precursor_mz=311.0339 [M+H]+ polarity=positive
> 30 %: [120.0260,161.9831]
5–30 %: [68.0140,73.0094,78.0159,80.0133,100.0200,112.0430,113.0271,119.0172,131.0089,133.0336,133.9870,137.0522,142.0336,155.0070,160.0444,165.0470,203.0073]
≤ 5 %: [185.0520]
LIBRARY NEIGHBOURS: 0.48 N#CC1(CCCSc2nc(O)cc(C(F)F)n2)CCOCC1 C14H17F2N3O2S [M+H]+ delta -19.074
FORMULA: C10H12F2N2O3S2
SMILES: O=S1(=O)CC(CCSc2nc(O)cc(C(F)F)n2)C1
INSTRUMENT: Bruker timsTOF Pro 2
COLLISION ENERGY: 60 eV
CCS: 161.9
